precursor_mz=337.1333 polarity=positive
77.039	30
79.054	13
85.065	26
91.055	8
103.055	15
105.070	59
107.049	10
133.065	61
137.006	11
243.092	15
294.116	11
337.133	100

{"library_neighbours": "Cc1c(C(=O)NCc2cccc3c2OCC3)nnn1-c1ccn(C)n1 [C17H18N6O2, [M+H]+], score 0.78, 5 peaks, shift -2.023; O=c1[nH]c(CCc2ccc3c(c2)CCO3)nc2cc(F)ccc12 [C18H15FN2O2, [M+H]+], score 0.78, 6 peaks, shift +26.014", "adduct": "[M+H]+", "formula": "C15H20N4O3S", "fragments": "133.065 C9H9O+, 105.070 C8H9+, 77.039 C6H5+", "groups": "alcohol; thioether; benzene ring", "smiles": "OC(COc1ccccc1)CSc1nnnn1CC1CCCO1", "instrument": "Bruker timsTOF Pro 2", "collision_energy": "20/40/60 eV combined", "ccs": "179.7"}
